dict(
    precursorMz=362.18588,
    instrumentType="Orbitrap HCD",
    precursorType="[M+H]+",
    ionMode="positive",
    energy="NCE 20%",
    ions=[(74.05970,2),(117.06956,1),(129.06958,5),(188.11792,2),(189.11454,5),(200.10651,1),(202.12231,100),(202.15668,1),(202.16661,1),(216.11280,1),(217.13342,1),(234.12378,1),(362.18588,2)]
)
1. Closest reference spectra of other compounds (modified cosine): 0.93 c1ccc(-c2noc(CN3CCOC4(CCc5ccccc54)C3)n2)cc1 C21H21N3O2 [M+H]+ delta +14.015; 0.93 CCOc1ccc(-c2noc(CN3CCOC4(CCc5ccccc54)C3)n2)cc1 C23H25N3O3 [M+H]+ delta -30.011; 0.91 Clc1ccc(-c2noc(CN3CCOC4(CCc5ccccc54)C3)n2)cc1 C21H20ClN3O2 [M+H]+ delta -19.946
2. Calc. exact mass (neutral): 361.1790
3. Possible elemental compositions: C22H23N3O2 (-1.2 ppm), C13H25FN7O2P (-1.5 ppm), C15H28F4NO2P (-2.1 ppm), C11H28FN5O5S (-2.5 ppm), C16H28ClN3O4 (+4.9 ppm); 26 CHNOPSFCl formulas within 5 ppm
4. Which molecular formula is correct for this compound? C22H23N3O2
5. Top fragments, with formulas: 202.12231 C13H16NO+; 189.11454 C12H15NO+; 129.06958 C10H9+
6. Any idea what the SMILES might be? Cc1ccccc1-c1noc(CN2CCOC3(CCc4ccccc43)C2)n1
